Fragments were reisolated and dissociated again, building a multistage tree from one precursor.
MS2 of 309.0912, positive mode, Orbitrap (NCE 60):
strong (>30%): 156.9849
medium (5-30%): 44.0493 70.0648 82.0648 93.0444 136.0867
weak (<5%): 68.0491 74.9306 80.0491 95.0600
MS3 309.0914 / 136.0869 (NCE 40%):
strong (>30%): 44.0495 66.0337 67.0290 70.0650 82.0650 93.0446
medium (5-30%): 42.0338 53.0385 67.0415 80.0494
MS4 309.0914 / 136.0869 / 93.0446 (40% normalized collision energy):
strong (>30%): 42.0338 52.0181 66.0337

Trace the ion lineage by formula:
C14H15ClFN4O+, minus C7H5ClFNO gives C7H10N3+, minus C2H5N gives C5H5N2+
By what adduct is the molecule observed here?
[M+H]+
What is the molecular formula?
C14H14ClFN4O
Annotation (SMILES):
CN(C)c1ccnc(CNC(=O)c2c(F)cccc2Cl)n1
